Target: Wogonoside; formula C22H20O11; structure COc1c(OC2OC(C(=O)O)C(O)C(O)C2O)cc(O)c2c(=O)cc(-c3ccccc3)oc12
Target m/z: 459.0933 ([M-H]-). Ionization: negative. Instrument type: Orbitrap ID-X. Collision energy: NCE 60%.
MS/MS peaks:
large, 30-100%: 268.037
medium, 5-30%: 163.003	59.013	85.029	71.013	99.008
small, 0-5%: 184.053	165.990	196.052	57.034	239.034	224.048	198.031	87.008	95.013
